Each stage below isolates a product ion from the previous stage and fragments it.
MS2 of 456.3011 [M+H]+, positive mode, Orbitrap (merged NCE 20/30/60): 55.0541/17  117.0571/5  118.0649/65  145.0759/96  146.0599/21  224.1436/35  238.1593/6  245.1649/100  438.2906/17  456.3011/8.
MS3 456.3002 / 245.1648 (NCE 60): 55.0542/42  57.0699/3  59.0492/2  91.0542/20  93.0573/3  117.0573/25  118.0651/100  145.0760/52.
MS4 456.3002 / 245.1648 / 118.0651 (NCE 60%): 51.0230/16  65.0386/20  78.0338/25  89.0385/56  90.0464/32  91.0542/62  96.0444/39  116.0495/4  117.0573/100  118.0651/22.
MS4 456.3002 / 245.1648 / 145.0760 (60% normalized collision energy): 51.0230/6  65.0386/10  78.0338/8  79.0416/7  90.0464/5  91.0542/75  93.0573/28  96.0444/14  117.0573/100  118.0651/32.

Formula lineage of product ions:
C30H38N3O+, minus C15H17N gives C15H21N2O+, minus C7H13NO gives C8H8N+
C30H38N3O+, minus C15H17N gives C15H21N2O+, minus C6H12O gives C9H9N2+
Question: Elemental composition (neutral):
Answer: C30H37N3O
Question: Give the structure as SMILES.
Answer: CCCc1ccc(-c2ccc(N(CC(N)C(C)CC)C(=O)C3CC3c3ccccn3)cc2)cc1
Question: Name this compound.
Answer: (1R,2R)-2-PCCA
